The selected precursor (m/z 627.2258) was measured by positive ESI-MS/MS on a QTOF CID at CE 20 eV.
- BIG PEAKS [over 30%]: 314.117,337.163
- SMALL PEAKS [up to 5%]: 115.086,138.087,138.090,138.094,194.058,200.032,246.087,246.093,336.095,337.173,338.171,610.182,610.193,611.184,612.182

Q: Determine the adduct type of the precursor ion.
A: [2M+H]+
Q: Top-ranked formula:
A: C13H19N3O4S
Q: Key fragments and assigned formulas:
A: 314.117 C13H20N3O4S+
Q: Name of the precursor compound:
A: 2-(furan-2-yl)-N-[(5-oxopyrrolidin-2-yl)methyl]pyrrolidine-1-sulfonamide
Q: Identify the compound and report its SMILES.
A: O=C1CCC(CNS(=O)(=O)N2CCCC2c2ccco2)N1
